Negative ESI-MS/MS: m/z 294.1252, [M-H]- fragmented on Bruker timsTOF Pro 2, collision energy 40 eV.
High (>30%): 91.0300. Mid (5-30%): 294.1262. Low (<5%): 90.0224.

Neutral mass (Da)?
295.1321
Formula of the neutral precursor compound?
C17H17N3O2
Key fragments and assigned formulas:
91.0300 C5H3N2-
Inferred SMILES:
N#Cc1ccc(C(=O)NCC2CCOC2c2ccccc2)[nH]1
